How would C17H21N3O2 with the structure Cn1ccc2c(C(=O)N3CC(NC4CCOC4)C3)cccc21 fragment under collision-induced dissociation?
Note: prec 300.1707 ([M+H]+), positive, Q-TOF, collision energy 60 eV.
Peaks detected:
{77.0392   21 C6H5+, 102.0473   4, 103.0550   46, 128.0505   12 C9H6N+, 130.0659   100 C9H8N+, 158.0619   12 C10H8NO+}
Collision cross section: 174.9
